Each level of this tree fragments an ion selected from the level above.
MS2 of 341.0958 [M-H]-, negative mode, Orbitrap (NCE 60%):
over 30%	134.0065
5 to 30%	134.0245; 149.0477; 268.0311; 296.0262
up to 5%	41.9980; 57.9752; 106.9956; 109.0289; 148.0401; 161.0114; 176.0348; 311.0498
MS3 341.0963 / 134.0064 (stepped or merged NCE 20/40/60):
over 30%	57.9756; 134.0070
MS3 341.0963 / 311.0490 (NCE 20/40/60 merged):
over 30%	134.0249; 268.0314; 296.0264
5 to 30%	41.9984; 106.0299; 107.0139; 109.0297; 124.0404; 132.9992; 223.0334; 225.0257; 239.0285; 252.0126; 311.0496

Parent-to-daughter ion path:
C18H17N2O3S-, minus C11H13NO3 gives C7H4NS-
C18H17N2O3S-, minus C2H6 gives C16H11N2O3S-
Question: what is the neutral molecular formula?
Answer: C18H18N2O3S
Question: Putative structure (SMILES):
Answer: c1cc(C(=O)NC(C)c2ccc(OC)c(OC)c2)cc2scnc12
